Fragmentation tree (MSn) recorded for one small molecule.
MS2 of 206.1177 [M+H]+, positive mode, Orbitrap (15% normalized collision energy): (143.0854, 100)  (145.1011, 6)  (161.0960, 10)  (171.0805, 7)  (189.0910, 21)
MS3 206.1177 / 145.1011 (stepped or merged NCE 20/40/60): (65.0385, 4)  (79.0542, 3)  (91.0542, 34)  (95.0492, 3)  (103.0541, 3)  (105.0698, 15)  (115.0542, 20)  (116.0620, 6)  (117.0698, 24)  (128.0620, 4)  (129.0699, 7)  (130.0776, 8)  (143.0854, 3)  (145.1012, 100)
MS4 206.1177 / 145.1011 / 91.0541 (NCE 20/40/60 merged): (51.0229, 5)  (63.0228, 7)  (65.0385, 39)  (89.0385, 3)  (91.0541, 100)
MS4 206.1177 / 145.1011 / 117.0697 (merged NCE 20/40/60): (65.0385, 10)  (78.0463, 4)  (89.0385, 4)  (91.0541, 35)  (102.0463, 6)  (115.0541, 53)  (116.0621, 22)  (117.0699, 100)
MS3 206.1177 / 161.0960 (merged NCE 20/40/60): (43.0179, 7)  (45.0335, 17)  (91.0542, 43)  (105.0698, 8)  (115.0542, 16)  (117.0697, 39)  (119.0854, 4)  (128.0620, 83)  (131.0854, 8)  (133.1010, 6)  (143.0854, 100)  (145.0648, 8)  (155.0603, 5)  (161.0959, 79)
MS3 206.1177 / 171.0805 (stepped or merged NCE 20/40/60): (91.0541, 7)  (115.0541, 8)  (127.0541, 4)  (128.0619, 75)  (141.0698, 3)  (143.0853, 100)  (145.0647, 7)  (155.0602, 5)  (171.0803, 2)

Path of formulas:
C12H16NO2+, minus CH3NO2 gives C11H13+, minus C4H6 gives C7H7+
C12H16NO2+, minus CH3NO2 gives C11H13+, minus C2H4 gives C9H9+
C12H16NO2+, minus CH3NO gives C11H13O+
C12H16NO2+, minus H5NO gives C12H11O+
Formula: C12H15NO2
Class: Organic acids and derivatives / Carboxylic acids and derivatives
Smiles: NC1(C(=O)O)CCCCc2ccccc21
